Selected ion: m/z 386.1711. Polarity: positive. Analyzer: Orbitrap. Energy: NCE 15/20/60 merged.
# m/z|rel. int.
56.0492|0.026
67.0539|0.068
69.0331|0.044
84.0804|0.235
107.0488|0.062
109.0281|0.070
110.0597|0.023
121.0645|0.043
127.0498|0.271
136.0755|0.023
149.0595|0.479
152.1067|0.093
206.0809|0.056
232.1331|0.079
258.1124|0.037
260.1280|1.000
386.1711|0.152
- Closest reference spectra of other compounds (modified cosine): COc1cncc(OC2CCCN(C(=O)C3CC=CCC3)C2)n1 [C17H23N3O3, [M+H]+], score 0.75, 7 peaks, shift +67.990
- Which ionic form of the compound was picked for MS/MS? [M+H]+
- Formula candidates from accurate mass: C20H23N3O5 (+0.1 ppm), C11H25F2N9S2 (-1.1 ppm), C20H29ClFNOS (-1.1 ppm), C14H29Cl2N5O3 (-2.4 ppm), C21H19N7O (-3.3 ppm); 41 CHNOPSFCl formulas within 5 ppm
- Composition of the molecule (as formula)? C20H23N3O5
- For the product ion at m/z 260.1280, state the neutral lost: C5H6N2O2
- Identify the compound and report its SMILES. COc1cnc(OC2CCN(C(=O)C3Oc4ccccc4OC3C)CC2)nc1
